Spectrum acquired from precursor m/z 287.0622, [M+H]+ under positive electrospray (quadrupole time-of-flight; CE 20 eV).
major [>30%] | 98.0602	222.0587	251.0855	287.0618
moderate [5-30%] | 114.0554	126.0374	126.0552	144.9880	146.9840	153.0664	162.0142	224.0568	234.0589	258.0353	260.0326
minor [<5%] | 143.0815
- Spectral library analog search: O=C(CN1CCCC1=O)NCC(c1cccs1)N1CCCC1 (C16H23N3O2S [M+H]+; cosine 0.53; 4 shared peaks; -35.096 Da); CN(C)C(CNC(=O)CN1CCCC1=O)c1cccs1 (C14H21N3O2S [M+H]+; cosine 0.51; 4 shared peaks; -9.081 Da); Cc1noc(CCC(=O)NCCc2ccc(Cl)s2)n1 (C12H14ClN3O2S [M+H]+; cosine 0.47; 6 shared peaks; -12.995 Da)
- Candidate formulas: C12H15ClN2O2S (+2.3 ppm), C11H17Cl2FO3 (+3.7 ppm), C13H13F2O3P (-7.4 ppm); 50 CHNOPSFCl formulas within 10 ppm
- Best-fit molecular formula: C12H15ClN2O2S
- Which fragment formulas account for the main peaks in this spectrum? 251.0855 C12H15N2O2S+, 222.0587 C11H12NO2S+, 126.0552 C6H8NO2+, 126.0374 C6H8NS+, 98.0602 C5H8NO+
- Structure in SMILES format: O=C1CCC(C(=O)NCCc2ccc(Cl)s2)CN1
